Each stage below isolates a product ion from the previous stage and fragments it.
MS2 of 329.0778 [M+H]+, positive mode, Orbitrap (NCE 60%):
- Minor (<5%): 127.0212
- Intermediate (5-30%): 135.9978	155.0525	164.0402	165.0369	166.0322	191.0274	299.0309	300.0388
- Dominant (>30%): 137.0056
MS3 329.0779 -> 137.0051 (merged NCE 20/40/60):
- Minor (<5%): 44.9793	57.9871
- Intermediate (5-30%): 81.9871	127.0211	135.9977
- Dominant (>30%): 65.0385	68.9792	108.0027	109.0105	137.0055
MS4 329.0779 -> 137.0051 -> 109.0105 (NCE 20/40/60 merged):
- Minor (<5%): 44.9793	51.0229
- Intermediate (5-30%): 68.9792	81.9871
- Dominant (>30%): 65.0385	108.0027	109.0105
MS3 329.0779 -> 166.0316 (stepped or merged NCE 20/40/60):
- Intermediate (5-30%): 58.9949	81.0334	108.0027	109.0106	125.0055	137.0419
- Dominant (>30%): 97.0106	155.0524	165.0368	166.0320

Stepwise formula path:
C17H17N2OS2+ -(C10H12N2S)-> C7H5OS+ -(CO)-> C6H5S+
C17H17N2OS2+ -(C9H9NS)-> C8H8NOS+
- Molecular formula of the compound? C17H16N2OS2
- Identify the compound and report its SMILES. CCSc1cccc(C(=O)Nc2ccc3nc(C)sc3c2)c1
